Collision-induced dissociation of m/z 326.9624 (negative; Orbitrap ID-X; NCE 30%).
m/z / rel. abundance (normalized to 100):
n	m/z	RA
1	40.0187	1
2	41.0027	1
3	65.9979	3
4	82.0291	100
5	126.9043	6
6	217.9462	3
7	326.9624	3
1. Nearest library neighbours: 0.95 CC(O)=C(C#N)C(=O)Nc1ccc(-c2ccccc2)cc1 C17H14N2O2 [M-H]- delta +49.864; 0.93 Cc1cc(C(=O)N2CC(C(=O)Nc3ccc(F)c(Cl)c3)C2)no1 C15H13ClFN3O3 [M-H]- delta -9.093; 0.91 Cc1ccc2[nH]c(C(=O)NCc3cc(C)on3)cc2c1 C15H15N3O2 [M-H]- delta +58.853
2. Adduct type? [M-H]-
3. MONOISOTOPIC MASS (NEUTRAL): 327.9709
4. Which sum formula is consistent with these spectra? C11H9IN2O2
5. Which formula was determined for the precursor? C11H8IN2O2-
6. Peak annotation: 126.9043 I-; 82.0291 C4H4NO-
7. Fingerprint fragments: 126.9043 = iodide
8. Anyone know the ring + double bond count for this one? 8
9. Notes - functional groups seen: amide; benzene ring
10. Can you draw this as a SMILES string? Cc1oncc1C(=O)Nc1ccc(I)cc1
